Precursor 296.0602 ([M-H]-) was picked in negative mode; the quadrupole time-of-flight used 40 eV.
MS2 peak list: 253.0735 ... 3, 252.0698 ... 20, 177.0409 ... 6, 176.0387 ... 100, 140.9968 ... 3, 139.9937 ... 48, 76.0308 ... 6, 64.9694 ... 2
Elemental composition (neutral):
C13H15NO5S
Proposed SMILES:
O=C(O)c1ccc(S(=O)(=O)NC2CC3CCC2O3)cc1
